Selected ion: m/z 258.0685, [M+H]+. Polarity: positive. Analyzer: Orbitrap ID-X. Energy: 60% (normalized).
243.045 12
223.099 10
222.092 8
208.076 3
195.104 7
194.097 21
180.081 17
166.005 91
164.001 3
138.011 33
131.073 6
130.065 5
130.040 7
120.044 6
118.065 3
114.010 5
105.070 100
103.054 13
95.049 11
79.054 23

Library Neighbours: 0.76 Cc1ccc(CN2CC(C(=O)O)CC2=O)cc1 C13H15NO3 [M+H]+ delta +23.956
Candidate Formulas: C10H9F2N3O3 (+0.1 ppm), C8H11F4N3S (+0.9 ppm), C15H12ClNO (+1.9 ppm), C11H13FNO3P (-1.9 ppm), C5H10ClF2N7O (+3.4 ppm); 12 CHNOPSFCl formulas within 5 ppm
Formula: C15H12ClNO
Fragments: 243.045 C14H10ClNO+, 223.099 C15H13NO+, 194.097 C14H12N+, 180.081 C13H10N+, 166.005 C8H5ClNO+, 138.011 C7H5ClN+, 103.054 C8H7+, 79.054 C6H7+
Smiles: c1(Cl)ccc2c(c1)OCC(c1ccc(C)cc1)=N2
